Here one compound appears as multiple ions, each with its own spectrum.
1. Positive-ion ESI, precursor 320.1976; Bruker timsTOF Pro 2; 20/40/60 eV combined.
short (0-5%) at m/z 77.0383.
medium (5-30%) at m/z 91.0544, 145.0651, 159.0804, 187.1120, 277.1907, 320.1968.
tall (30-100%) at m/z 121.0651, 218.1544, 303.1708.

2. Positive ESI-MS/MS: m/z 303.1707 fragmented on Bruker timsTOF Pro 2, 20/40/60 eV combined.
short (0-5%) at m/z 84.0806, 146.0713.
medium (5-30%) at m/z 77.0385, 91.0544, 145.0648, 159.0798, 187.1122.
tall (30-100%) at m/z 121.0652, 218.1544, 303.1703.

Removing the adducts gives 319.1903 from 320.1976 as [M+H]+, 319.1900 from 303.1707 as [M+H-NH3]+.
Question: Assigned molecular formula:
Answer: C17H25N3O3
Question: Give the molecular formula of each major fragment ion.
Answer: from the [M+H-NH3]+ precursor, 218.1544 C14H20NO+; 145.0648 C10H9O+; 121.0652 C8H9O+; 91.0544 C7H7+; 77.0385 C6H5+
Question: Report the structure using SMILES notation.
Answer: C(=O)(CCN1CCCCCC1c1ccc(OC)cc1)NC(N)=O
